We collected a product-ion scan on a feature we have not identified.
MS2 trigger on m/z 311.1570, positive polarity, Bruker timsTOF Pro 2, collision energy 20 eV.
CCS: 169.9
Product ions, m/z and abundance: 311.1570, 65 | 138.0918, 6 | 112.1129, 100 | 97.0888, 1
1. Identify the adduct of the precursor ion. [M+H-H2O]+
2. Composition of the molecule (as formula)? C16H22F2N2O3
3. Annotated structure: CC(C)(O)C1CCCN1C(=O)NCCOc1ccc(F)cc1F
